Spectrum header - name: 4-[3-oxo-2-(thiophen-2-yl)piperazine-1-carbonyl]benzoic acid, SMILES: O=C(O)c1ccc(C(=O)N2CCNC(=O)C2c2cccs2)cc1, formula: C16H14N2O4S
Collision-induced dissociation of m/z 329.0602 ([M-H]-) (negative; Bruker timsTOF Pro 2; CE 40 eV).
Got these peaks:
strong (>30%): 212.0552 285.0702
medium (5-30%): 172.0335 198.0394 216.0489 241.0201 242.0623
weak (<5%): 77.0409 82.9966 118.0332 145.0218 146.0611 178.0637 186.0361 186.0641 207.0931 215.0555 241.0153 241.0537
Ion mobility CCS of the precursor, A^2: 185.2
